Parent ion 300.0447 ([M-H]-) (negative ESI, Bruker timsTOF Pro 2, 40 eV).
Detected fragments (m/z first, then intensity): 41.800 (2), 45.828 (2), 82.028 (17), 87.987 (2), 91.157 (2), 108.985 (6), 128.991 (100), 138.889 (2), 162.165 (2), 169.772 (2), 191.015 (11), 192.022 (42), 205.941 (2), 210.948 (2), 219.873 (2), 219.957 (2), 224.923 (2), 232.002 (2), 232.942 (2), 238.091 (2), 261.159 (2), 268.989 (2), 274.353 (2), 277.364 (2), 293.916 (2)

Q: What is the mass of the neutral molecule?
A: 301.0517
Q: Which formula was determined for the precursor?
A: C13H12ClFNO4-
Q: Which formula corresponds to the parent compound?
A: C13H13ClFNO4
Q: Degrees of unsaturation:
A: 7
Q: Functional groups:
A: carboxylic acid, amide, benzene ring, morpholine, aryl fluoride, aryl chloride
Q: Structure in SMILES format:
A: O=C(O)CC1CN(C(=O)c2ccc(Cl)cc2F)CCO1
